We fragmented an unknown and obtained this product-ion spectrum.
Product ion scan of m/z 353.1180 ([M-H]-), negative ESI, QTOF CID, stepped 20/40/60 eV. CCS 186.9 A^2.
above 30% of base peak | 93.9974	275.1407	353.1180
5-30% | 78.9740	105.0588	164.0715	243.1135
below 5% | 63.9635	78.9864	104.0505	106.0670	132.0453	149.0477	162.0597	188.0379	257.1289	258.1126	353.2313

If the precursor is [M-H]-, then M = 353.1180 + 1.0073 = 354.1253 Da.
Mass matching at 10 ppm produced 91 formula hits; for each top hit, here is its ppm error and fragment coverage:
C16H22N2O5S +0.9 ppm, 100%
C15H20FN4O3P -1.2 ppm, 99%
C18H19N4O2P +2.0 ppm, 97%
C13H23FN2O6S -2.3 ppm, 98%
C10H23N6O4PS +3.9 ppm, 100%
Fragment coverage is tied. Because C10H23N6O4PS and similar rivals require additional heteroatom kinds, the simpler C16H22N2O5S is chosen (+0.9 ppm; RDBE 7).
Given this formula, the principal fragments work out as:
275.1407 C15H19N2O3-, loss of CH2O2S
243.1135 C14H15N2O2-, loss of C2H6O3S
164.0715 C9H10NO2-, loss of C7H11NO3S
132.0453 C8H6NO-, loss of C8H15NO4S
105.0588 C7H7N-, loss of C9H14NO5S
93.9974 CH4NO2S-, loss of C15H17NO3
78.9740 HNO2S-, loss of C16H20NO3
Fragment-to-structure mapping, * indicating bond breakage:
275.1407 *N1CCC(C(=O)Nc2cccc(C(=O)OC)c2C)CC1
243.1135 *C(=O)c1cccc(NC(=O)C2CCN(*)CC2)c1C
164.0715 *Nc1cccc(C(=O)OC)c1C
105.0588 *Nc1cccc(*)c1C
Confirmed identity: methyl 3-(1-methanesulfonylpiperidine-4-amido)-2-methylbenzoate, C16H22N2O5S, COC(=O)c1cccc(NC(=O)C2CCN(S(C)(=O)=O)CC2)c1C
